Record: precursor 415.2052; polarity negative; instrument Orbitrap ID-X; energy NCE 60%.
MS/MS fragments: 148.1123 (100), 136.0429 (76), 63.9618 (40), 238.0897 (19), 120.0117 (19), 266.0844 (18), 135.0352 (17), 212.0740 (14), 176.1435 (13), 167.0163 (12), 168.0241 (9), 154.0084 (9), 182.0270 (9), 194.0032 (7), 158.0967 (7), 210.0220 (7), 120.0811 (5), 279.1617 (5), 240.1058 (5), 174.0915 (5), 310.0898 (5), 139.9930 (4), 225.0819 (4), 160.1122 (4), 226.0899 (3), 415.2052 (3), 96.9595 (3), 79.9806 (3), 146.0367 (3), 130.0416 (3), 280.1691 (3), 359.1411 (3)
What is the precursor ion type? [M-H]-. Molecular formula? C23H32N2O3S. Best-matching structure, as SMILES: CCc1cccc(CC)c1NC(=O)CCc1ccc(S(=O)(=O)NC(C)(C)C)cc1.
